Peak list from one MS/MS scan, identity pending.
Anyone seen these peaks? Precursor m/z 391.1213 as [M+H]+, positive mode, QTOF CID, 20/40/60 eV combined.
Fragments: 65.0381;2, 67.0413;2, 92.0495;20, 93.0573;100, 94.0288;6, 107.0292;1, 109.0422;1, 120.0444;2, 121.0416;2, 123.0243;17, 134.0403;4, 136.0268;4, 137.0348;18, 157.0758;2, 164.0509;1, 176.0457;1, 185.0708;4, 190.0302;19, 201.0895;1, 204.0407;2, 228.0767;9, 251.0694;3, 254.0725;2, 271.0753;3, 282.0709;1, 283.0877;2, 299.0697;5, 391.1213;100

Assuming [M+H]+, subtracting the adduct gives 391.1213 - 1.0073 = 390.1140 Da for the neutral.
Formula: C21H15FN4O3, +3.1 ppm, RDBE 16 (one of 159 candidates at 10 ppm).
Peak-by-peak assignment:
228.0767 C12H10N3O2+, loss of C9H6FNO
190.0302 C10H5FNO2+, loss of C11H11N3O
137.0348 C6H5N2O2+, loss of C15H11FN2O
136.0268 C6H4N2O2+, loss of C15H12FN2O
134.0403 C8H5FN+, loss of C13H11N3O3
94.0288 C5H4NO+, loss of C16H12FN3O2
92.0495 C6H6N+, loss of C15H10FN3O3
Fragment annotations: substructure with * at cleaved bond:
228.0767 *C(=O)Nc1ncccc1OCc1ccncc1
190.0302 *C(=O)c1cc(-c2ccccc2F)on1
137.0348 *Oc1cccnc1NC(*)=O
136.0268 *Oc1cccnc1NC(*)=O
ID: O=C(Nc1ncccc1OCc1ccncc1)c1cc(-c2ccccc2F)on1  FORMULA: C21H15FN4O3
